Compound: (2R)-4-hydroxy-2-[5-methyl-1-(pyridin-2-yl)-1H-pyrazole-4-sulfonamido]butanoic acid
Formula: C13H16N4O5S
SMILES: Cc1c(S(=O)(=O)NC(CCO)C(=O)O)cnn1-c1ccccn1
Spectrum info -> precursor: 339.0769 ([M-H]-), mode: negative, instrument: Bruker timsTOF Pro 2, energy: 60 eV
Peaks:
dominant [over 30%]: 117.045 158.073. intermediate [5 to 30%]: 77.966 118.044 132.056 196.020. minor [up to 5%]: 237.046 93.046 91.031.
CCS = 178.9
